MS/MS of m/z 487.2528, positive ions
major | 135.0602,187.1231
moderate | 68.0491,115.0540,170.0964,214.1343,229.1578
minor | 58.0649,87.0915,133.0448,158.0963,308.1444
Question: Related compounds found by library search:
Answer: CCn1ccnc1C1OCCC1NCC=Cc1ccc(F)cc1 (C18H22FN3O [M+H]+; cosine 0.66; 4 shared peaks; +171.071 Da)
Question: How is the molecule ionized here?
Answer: [M+H]+
Question: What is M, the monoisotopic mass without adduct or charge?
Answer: 486.2465
Question: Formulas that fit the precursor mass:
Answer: C26H35FN4O2S (-2.0 ppm), C18H37ClF2N8OS (-2.5 ppm), C27H41Cl2FO2 (-2.6 ppm), C18H36F2N6O5S (+4.0 ppm); 94 CHNOPSFCl formulas within 5 ppm
Question: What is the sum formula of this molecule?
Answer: C26H35FN4O2S
Question: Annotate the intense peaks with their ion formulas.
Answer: 187.1231 C12H15N2+, 170.0964 C12H12N+, 135.0602 C9H8F+
Question: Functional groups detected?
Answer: tertiary amine, aniline nitrogen, sulfonamide, benzene ring, piperazine, pyrrolidine, aryl fluoride
Question: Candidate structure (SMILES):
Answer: CN(C)C1CN(C2CCc3cccc(F)c32)CC1c1ccc(N2CCN(S(C)(=O)=O)CC2)cc1
Question: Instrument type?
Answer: Orbitrap ID-X
Question: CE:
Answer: NCE 60
